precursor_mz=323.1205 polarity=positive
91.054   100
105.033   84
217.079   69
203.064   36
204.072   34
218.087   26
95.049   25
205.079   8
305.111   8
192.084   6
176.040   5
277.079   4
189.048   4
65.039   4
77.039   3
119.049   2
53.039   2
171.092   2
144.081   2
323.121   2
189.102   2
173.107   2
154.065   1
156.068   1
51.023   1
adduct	[M+H]+
neutral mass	322.1140
formula	C19H18N2OS
precursor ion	C19H19N2OS+
fragments	217.079 C12H13N2S+, 204.072 C11H12N2S+, 203.064 C11H11N2S+, 105.033 C7H5O+, 91.054 C7H7+
smiles	Cc1nc(SCC(=O)c2ccccc2)c(C#N)c2c1CCCC2
instrument	Orbitrap ID-X
collision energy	NCE 60
